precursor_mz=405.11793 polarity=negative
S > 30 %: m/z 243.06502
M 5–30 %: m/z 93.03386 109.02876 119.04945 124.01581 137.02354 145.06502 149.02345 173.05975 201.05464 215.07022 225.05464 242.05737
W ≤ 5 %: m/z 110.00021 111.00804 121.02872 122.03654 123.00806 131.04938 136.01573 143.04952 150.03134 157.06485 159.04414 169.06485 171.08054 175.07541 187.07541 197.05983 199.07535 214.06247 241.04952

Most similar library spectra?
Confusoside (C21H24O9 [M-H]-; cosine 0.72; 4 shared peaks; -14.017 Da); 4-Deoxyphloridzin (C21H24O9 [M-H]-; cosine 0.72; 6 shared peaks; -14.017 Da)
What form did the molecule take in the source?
[M-H]-
Candidate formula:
C20H22O9
Peak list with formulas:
243.06502 C14H11O4-; 225.05464 C14H9O3-; 149.02345 C8H5O3-; 137.02354 C7H5O3-; 93.03386 C6H5O-
Enter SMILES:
OCC1OC(Oc2c(O)cc(O)cc2C=Cc2ccc(O)cc2)C(O)C(O)C1O
Instrument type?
Orbitrap ID-X
Energy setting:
NCE 60%
